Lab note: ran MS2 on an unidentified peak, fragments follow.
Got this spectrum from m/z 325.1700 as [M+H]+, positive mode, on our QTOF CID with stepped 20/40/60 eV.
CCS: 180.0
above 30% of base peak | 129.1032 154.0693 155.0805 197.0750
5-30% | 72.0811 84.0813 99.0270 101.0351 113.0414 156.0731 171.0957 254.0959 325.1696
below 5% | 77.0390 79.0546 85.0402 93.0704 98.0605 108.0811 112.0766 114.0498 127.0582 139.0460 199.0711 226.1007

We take [M+H]+, so the intact neutral weighs 325.1700 - 1.0073 = 324.1627 Da.
My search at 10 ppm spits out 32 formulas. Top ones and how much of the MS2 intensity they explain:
C15H24N4O2S +2.2 ppm, 99%
C13H29N2O3PS -2.9 ppm, 82%
C12H22F2N4O4 +5.6 ppm, 93%
Fragment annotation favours C15H24N4O2S, with a +2.2 ppm error and RDBE of 6.
Working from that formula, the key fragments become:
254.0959 C11H16N3O2S+, loss of pyrrolidine (C4H9N)
197.0750 C9H13N2OS+, loss of C6H12N2O
171.0957 C8H15N2S+, loss of C7H10N2O2
155.0805 C7H11N2O2+, loss of C8H14N2S
154.0693 C8H12NS+, loss of C7H13N3O2
129.1032 C6H13N2O+, loss of C9H12N2OS
101.0351 C3H5N2O2+, loss of C12H20N2S
84.0813 C5H10N+, loss of C10H15N3O2S
72.0811 C4H10N+, loss of C11H15N3O2S
Taken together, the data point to CC(C)(C)c1csc(CNC(=O)NCC(=O)N2CCCC2)n1 (C15H24N4O2S).
Exact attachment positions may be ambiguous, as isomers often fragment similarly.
